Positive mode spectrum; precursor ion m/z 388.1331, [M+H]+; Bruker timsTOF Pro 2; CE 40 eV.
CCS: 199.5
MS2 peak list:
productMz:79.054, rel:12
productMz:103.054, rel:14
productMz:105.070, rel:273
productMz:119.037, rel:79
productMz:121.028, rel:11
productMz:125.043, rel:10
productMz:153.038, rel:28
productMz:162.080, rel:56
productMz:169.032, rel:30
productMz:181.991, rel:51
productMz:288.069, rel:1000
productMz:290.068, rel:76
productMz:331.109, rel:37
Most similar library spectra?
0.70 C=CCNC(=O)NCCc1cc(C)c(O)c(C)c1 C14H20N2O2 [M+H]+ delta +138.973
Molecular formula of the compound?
C19H21N3O4S
Q: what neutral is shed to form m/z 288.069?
C4H8N2O
What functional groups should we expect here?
amide; lactam; aniline nitrogen; sulfonamide; benzene ring; piperazine
Translate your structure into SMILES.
c1cc(NS(=O)(=O)c2cc(C)ccc2C)ccc1C(=O)N1CCNC(=O)C1
